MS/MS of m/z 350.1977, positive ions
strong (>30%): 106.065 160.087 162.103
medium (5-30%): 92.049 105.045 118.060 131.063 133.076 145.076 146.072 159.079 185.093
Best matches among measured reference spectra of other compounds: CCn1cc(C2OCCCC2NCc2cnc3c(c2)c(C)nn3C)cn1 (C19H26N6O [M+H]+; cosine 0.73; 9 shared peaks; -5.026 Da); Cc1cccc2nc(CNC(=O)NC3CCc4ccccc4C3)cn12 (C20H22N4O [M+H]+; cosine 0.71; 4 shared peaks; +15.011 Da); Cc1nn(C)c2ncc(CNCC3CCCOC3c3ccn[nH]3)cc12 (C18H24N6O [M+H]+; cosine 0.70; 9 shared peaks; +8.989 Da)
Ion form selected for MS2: [M+H]+
Neutral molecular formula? C20H23N5O
Fragment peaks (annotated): 162.103 C9H12N3+; 160.087 C9H10N3+; 159.079 C11H11O+; 146.072 C8H8N3+; 145.076 C9H9N2+; 133.076 C8H9N2+; 106.065 C7H8N+; 92.049 C6H6N+
Can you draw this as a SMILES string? Cc1nn(C)c2ncc(CN(Cc3ccc(C(N)=O)cc3)C3CC3)cc12
Instrument: Bruker timsTOF Pro 2
Which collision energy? 60 eV
CCS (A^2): 176.6
